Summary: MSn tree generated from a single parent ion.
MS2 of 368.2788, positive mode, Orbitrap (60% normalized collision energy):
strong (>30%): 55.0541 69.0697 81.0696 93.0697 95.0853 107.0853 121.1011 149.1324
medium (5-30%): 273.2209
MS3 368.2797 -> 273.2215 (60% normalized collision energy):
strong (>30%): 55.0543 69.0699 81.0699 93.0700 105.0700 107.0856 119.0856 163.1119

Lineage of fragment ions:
C21H38NO4+ -(C2H9NO3)-> C19H29O+
Question: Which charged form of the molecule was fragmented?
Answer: [M+NH4]+
Question: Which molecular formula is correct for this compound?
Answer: C21H34O4
Question: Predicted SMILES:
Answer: C=C1CCC2C(C)(C(=O)OC)CCCC2(C)C1CCC(C)CC(=O)O
Question: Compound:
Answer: 1-Naphthalenepentanoic acid, decahydro-5-(methoxycarbonyl)-beta,5,8a-trimethyl-2-methylene-
